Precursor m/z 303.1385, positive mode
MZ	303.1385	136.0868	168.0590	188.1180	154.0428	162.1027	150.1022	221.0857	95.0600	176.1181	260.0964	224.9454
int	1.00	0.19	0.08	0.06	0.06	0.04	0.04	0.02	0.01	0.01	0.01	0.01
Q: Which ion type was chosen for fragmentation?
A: [M+H]+
Q: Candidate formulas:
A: C14H18N6S (-0.5 ppm), C15H24Cl2N2 (-1.4 ppm), C13H19F5O2 (+2.3 ppm), C9H22N2O9 (-4.3 ppm); 19 CHNOPSFCl formulas within 5 ppm
Q: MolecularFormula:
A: C14H18N6S
Q: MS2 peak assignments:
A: 168.0590 C7H10N3S+, 154.0428 C6H8N3S+, 136.0868 C7H10N3+
Q: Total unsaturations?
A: 9
Q: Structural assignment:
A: Cc1ccnc(N2CCN(c3nnc(C4CC4)s3)CC2)n1
Q: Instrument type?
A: Orbitrap ID-X
Q: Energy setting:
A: NCE 20%
